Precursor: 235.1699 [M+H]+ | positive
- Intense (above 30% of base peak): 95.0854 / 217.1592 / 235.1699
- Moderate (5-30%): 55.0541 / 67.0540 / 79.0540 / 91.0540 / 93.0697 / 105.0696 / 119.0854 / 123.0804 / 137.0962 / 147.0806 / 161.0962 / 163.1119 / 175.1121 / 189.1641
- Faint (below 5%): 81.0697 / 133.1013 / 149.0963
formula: C15H22O2
class: Prenol lipids / Sesquiterpenoids
groups: carboxylic acid
smiles: CC1CCC2C(C(=O)O)=CC3CC(C)(C)CC132
instrument: Orbitrap ID-X
collision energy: merged NCE 20/30/60
